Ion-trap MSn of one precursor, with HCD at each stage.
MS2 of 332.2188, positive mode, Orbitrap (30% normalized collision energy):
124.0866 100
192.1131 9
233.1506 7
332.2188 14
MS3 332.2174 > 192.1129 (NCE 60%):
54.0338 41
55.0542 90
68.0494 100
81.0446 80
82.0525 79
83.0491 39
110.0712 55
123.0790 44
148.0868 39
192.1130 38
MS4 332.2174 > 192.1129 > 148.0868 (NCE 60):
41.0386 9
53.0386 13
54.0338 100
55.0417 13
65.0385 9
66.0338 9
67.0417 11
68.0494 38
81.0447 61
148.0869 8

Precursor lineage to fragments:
C16H26N7O+ -(C6H12N4)-> C10H14N3O+ -(C2H4O)-> C8H10N3+
1. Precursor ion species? [M+H]+
2. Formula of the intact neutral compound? C16H25N7O
3. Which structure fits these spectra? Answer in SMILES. CCn1nc(C)c(CNCC2CCC(c3nc(C4CC4)n[nH]3)O2)n1
